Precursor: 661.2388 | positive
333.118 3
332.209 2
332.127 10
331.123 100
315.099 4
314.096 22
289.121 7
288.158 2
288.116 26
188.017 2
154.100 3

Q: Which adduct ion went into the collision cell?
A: [2M+H]+
Q: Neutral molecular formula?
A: C16H18N4O2S
Q: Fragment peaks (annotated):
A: 314.096 C16H16N3O2S+
Q: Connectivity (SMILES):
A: NC(=O)N1CCCN(C(=O)c2ncsc2-c2ccccc2)CC1
Q: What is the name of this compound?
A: 4-(5-phenyl-1,3-thiazole-4-carbonyl)-1,4-diazepane-1-carboxamide
Q: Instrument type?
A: Bruker timsTOF Pro 2
Q: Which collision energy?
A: 40 eV
Q: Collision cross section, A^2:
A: 243.6
